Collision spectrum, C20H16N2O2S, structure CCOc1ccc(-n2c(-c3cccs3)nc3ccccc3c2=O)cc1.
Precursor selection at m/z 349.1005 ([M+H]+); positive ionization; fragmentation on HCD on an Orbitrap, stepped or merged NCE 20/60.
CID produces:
0-5%: 212.040, 291.059 [C17H11N2OS+], 321.069 [C18H13N2O2S+]
5-30%: 182.060, 237.066 [C14H9N2O2+]
30-100%: 202.032, 230.063, 349.100 [C20H17N2O2S+]
